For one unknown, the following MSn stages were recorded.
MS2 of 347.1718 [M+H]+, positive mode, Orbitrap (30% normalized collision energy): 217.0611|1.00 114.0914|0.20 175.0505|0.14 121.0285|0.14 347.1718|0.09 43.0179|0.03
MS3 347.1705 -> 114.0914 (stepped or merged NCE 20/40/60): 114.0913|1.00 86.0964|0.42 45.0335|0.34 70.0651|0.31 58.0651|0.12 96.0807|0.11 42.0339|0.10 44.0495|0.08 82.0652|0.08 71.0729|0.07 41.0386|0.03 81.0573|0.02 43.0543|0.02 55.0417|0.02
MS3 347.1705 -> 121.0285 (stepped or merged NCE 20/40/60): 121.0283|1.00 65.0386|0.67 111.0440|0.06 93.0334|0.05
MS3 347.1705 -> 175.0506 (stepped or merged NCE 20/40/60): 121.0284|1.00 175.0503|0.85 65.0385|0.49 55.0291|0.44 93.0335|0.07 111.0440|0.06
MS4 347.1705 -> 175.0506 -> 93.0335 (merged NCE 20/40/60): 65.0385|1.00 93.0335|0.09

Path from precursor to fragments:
C17H23N4O4+ -(C11H11N3O3)-> C6H12NO+
C17H23N4O4+ -(C10H18N4O2)-> C7H5O2+
C17H23N4O4+ -(C8H16N2O2)-> C9H7N2O2+ -(C3H2N2O)-> C6H5O+
State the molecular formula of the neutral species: C17H22N4O4
Proposed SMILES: Cc1nc(COc2ccccc2C(=O)NCC2CN(C)CCO2)no1
